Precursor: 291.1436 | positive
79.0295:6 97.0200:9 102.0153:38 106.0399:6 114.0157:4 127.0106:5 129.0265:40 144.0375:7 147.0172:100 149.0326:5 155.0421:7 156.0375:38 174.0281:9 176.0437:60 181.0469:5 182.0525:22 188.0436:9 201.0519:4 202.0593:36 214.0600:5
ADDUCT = [M+H]+
CANDIDATE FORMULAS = C8H19N8O2P (-1.8 ppm), C12H17F3N4O (+3.0 ppm), C11H22ClF3N2O (-3.3 ppm); 21 CHNOPSFCl formulas within 10 ppm
FORMULA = C12H17F3N4O
FRAGMENTS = 202.0593 C8H7F3N3+, 188.0436 C7H5F3N3+, 182.0525 C8H6F2N3+, 176.0437 C6H5F3N3+, 174.0281 C6H3F3N3+, 147.0172 C5H2F3N2+, 106.0399 C5H4N3+, 79.0295 C4H3N2+
GROUPS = alcohol; secondary amine; piperidine; pyrimidine; trifluoromethyl
SMILES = OCCNC1CCN(c2nccc(C(F)(F)F)n2)CC1
INSTRUMENT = Bruker timsTOF Pro 2
COLLISION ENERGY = 60 eV
CCS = 165.8
